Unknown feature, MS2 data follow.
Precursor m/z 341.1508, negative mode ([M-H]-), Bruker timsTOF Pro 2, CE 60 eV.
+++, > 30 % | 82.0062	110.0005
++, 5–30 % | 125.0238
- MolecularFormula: C19H22N2O4
- Can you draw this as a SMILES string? COc1coc(C(=O)NC2CN(Cc3ccccc3)CC2C)cc1=O
